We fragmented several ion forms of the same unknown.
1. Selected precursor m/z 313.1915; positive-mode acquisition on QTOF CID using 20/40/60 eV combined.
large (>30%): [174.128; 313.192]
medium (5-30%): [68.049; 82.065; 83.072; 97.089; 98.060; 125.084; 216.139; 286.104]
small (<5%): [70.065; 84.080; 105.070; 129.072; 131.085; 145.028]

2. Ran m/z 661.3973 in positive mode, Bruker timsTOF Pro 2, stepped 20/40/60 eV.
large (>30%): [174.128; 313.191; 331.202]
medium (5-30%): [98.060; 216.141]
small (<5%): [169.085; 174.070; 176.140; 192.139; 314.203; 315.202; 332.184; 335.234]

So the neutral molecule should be 330.1948 from 313.1915 as [M+H-H2O]+, 330.1950 from 661.3973 as [2M+H]+.
- Formula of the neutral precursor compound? C19H26N2O3
- Peak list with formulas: from the [M+H-H2O]+ precursor, 216.139 C14H18NO+, 174.128 C12H16N+, 125.084 C7H11NO+, 98.060 C5H8NO+, 82.065 C5H8N+
- Resolved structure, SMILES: O=C1CCCC(CC(=O)N2CCC(c3ccccc3CO)CC2)N1
